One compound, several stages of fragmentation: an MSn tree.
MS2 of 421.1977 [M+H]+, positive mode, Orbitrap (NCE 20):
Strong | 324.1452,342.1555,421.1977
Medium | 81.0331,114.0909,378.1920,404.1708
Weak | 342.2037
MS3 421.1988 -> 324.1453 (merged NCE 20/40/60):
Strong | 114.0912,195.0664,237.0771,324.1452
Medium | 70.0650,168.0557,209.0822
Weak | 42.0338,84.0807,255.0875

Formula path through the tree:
C22H25N6O3+ -(C5H7NO)-> C17H18N5O2+
{"formula": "C22H24N6O3", "smiles": "Nc1c(C(=O)NCc2ccco2)c2nc3ccccc3nc2n1CCN1CCOCC1"}
